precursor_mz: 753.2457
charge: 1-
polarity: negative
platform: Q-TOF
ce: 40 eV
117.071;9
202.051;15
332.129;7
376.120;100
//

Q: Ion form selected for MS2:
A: [2M-H]-
Q: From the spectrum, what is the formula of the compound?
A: C22H19NO5
Q: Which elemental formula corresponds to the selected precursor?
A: C44H37N2O10-
Q: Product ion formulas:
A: 376.120 C22H18NO5-, 332.129 C21H18NO3-, 202.051 C11H8NO3-, 117.071 C9H9-
Q: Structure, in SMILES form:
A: c1(C2CN(C(=O)c3ccc(Oc4ccccc4)o3)CC2C(=O)O)ccccc1
Q: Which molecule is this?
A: (3S,4R)-1-(5-phenoxyfuran-2-carbonyl)-4-phenylpyrrolidine-3-carboxylic acid
